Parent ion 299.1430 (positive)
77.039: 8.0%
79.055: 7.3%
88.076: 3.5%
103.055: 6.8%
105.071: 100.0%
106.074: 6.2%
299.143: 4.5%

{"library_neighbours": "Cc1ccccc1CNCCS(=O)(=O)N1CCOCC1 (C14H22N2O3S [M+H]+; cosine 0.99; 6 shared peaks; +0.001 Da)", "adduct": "[M+H]+", "candidate_formulas": "C14H19F5O (+0.4 ppm), C14H22N2O3S (+2.0 ppm), C19H19FO2 (-4.0 ppm), C14H22F4S (-7.1 ppm), C14H19FN2O4 (+9.5 ppm); 30 CHNOPSFCl formulas within 10 ppm", "formula": "C14H22N2O3S", "fragments": "105.071 C8H9+, 103.055 C8H7+, 88.076 C4H10NO+, 79.055 C6H7+, 77.039 C6H5+", "groups": "secondary amine, sulfonamide, benzene ring, morpholine", "smiles": "Cc1ccc(CNCCS(=O)(=O)N2CCOCC2)cc1", "instrument": "Bruker timsTOF Pro 2", "collision_energy": "20/40/60 eV combined", "ccs": "172.3"}
